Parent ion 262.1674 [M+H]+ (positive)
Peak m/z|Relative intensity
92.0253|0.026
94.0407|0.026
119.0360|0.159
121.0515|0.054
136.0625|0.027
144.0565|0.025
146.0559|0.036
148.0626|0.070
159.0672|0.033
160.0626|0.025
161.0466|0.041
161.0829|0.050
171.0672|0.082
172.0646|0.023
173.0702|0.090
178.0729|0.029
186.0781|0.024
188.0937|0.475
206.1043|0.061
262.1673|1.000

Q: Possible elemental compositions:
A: C12H24ClN3O (-2.6 ppm), C13H19N5O (+4.5 ppm), C8H19F4N5 (+9.4 ppm), C12H23NO5 (+9.6 ppm); 8 CHNOPSFCl formulas within 10 ppm
Q: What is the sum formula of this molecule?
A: C13H19N5O
Q: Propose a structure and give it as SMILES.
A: CC(C)COC1CCN(c2ncnc3nc[nH]c23)C1
Q: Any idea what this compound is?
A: 6-[3-(2-methylpropoxy)pyrrolidin-1-yl]-7H-purine
Q: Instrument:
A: Bruker timsTOF Pro 2
Q: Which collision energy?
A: stepped 20/40/60 eV
